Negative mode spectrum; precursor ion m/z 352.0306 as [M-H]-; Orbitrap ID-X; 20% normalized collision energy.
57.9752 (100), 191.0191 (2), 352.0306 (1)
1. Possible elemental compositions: C11H8F5N5OS (+2.6 ppm), C9H20ClNO7S2 (+2.6 ppm), C18H9ClFN3O2 (+3.2 ppm), C15H15NO5S2 (-3.6 ppm), C17H9FN3O3P (+3.7 ppm); 62 CHNOPSFCl formulas within 5 ppm
2. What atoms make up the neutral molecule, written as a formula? C15H15NO5S2
3. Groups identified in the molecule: ester; lactam; methoxy; thioether; benzene ring
4. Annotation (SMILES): CCOC(=O)COc1ccc(C=C2SC(=S)NC2=O)cc1OC
5. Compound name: IMR-1
